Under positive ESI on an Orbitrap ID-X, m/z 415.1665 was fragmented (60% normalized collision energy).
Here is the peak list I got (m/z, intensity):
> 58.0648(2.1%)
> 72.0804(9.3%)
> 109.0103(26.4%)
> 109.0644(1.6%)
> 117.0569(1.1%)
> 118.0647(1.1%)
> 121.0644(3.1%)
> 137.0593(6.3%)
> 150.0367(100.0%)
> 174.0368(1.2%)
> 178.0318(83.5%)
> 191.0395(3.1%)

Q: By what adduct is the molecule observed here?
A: [M+H]+
Q: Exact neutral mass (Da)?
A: 414.1613
Q: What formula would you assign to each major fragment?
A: 178.0318 C9H8NOS+, 150.0367 C8H8NS+, 109.0103 C6H5S+
Q: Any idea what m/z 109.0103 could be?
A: C6H5S+
Q: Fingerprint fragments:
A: 58.0648 = dimethyliminium
Q: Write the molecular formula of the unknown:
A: C22H26N2O4S
Q: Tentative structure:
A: COc1ccc(C2Sc3ccccc3N(CCN(C)C)C(=O)C2OC(C)=O)cc1
Q: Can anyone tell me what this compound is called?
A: diltiazem
